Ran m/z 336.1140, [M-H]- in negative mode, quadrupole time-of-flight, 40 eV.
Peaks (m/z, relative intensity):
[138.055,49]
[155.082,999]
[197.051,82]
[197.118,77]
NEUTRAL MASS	337.1193
CANDIDATE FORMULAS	C12H21F2N5S2 (+1.9 ppm), C16H20ClN3O3 (+5.8 ppm), C11H23N5O3S2 (-8.8 ppm); 60 CHNOPSFCl formulas within 10 ppm
FORMULA	C16H20ClN3O3
FRAGMENTS	197.051 C9H10ClN2O-; 155.082 C7H11N2O2-; 138.055 C7H8NO2-
GROUPS	amide; lactam; benzene ring; aryl chloride
SMILES	CN1CCC(C(=O)NCCNC(=O)c2ccccc2Cl)CC1=O
